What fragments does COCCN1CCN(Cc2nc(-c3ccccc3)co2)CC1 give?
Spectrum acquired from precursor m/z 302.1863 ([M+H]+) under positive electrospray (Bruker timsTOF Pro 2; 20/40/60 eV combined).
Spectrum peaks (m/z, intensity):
**Large** 98.084, 103.055, 157.134, 158.060, 302.187
**Medium** 70.066, 77.039, 82.066, 83.062, 97.077, 105.034, 114.092, 142.111, 143.118
**Small** 112.100, 125.108
